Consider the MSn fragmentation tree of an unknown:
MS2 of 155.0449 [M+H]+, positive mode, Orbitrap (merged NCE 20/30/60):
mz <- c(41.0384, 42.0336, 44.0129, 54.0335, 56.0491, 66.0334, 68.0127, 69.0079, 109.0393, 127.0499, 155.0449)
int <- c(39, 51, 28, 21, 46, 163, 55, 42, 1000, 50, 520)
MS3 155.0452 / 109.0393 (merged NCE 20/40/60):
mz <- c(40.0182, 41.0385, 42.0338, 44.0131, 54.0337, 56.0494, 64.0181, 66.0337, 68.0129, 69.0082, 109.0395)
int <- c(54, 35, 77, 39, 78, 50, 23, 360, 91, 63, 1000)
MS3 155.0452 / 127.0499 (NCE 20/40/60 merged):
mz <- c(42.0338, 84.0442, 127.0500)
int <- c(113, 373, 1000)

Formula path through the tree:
C6H7N2O3+, minus CH2O2 gives C5H5N2O+
C6H7N2O3+, minus CO gives C5H7N2O2+
- What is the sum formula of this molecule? C6H6N2O3
- SMILES: Cc1cc(C(=O)O)nc(=O)[nH]1
